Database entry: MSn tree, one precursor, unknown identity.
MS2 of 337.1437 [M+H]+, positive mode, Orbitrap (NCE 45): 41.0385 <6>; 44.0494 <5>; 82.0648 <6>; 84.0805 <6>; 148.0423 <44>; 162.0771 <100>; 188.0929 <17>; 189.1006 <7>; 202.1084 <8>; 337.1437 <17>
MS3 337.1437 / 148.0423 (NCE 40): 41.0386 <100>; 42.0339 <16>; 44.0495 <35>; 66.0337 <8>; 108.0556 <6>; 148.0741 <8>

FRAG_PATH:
C14H21N6O2S+, minus C9H11N5 gives C5H10NO2S+
{"formula": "C14H20N6O2S", "smiles": "Cc1cc(N2CC(CN(C)S(=O)(=O)C3CC3)C2)n2ncnc2n1"}
